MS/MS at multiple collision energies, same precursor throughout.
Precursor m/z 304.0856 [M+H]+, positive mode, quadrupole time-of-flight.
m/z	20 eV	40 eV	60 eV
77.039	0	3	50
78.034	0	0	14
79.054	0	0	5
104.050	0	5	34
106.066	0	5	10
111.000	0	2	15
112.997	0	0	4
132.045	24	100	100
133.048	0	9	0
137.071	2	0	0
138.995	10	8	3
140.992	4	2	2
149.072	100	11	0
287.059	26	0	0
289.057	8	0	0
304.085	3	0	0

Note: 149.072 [C8H9N2O+] is the top peak at low CE, replaced by 132.045 [C8H6NO+] once the energy is high.
Suggest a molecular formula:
C15H14ClN3O2
Assigned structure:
NC(=O)Nc1cccc(CNC(=O)c2ccc(Cl)cc2)c1
